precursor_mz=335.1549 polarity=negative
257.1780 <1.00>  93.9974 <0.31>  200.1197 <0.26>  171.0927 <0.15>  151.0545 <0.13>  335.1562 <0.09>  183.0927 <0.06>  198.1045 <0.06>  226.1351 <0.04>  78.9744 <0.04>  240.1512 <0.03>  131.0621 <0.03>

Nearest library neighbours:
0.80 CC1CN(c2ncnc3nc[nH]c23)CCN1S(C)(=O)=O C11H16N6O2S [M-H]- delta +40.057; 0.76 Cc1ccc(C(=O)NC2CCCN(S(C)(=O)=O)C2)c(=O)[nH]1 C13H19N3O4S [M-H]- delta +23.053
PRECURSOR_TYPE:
[M-H]-
Possible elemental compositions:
C16H24N4O2S (+0.5 ppm), C14H26FN2O4P (+2.2 ppm), C14H29N2O3PS (-4.4 ppm), C16H29FO2S2 (+8.6 ppm); 42 CHNOPSFCl formulas within 10 ppm
MolecularFormula:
C16H24N4O2S
What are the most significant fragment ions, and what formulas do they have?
257.1780 C15H21N4-, 200.1197 C12H14N3-, 93.9974 CH4NO2S-
Structure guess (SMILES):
CS(=O)(=O)NCCCN1CCCC(c2nc3ccccc3[nH]2)C1
MS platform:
Bruker timsTOF Pro 2
Which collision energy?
40 eV
Collision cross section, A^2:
176.3
